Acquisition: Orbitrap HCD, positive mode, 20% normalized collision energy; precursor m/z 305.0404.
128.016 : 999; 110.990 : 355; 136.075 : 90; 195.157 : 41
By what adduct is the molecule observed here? [M+H]+. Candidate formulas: C14H12N2O2S2 (-2.9 ppm), C6H11ClF2N6O2S (+3.4 ppm), C12H3F3N6O (+3.6 ppm); 37 CHNOPSFCl formulas within 5 ppm. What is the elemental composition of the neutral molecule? C14H12N2O2S2. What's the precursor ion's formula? C14H13N2O2S2+. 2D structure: CC(=O)c1cccc(NC(=S)NC(=O)c2cccs2)c1.
